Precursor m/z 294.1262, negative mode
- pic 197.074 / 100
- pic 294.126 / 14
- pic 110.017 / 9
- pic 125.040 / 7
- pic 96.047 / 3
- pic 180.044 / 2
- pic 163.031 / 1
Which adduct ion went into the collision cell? [M-H]-. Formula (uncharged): C14H18FN3O3. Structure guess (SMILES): COc1cc(F)cc(CNC(=O)NC2CC(=O)N(C)C2)c1. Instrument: Bruker timsTOF Pro 2. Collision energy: stepped 20/40/60 eV. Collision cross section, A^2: 170.2.
